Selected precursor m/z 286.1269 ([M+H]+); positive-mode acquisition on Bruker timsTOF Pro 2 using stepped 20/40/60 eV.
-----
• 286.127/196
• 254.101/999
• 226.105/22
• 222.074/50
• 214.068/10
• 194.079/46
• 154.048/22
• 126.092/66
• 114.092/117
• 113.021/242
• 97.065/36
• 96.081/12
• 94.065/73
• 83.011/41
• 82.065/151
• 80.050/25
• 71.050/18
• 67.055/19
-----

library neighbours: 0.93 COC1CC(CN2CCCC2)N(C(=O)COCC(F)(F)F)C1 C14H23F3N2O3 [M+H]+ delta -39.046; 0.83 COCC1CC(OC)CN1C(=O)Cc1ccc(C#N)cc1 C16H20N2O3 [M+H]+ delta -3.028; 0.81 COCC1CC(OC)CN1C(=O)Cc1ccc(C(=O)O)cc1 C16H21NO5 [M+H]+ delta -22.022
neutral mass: 285.1188
formula: C11H18F3NO4
name: 1-[(2S,4S)-4-methoxy-2-(methoxymethyl)pyrrolidin-1-yl]-2-(2,2,2-trifluoroethoxy)ethan-1-one
smiles: COCC1CC(OC)CN1C(=O)COCC(F)(F)F
